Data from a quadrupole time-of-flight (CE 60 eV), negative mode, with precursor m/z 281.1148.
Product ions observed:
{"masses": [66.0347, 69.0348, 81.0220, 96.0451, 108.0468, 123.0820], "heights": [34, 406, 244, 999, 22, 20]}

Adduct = [M-H]-
Neutral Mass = 282.1216
Precursor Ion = C13H17N2O5-
Formula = C13H18N2O5
Smiles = CCc1ncoc1C(=O)N1CCC(COC)(C(=O)O)C1
